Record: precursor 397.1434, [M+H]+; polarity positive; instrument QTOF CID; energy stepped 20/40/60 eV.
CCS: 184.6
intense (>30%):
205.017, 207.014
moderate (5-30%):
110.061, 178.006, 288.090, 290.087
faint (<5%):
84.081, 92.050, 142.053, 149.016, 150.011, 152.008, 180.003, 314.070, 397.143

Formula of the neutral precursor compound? C21H21ClN4O2. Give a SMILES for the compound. Cc1ccc(OC2CCN(C(=O)c3c[nH]nc3-c3ccccc3Cl)CC2)nc1.
